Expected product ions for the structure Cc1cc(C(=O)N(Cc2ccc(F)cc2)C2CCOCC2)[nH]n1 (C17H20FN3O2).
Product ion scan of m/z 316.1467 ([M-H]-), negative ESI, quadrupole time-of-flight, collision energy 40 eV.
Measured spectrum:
#;m/z;Abundance;annotation
1;232.089;100;
2;81.046;51;C4H5N2-
3;215.063;43;C12H8FN2O-
4;203.063;28;C11H8FN2O-
5;108.033;28;C5H4N2O-
6;231.081;23;
7;149.029;21;C8H4FNO-
8;148.056;20;C9H7FN-
9;230.074;17;C12H9FN3O-
10;163.087;16;C9H11N2O-
11;109.042;15;
12;150.035;12;
13;316.147;12;C17H19FN3O2-
14;122.040;12;C7H5FN-
15;190.097;11;C10H12N3O-
16;189.082;11;
CCS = 179.1
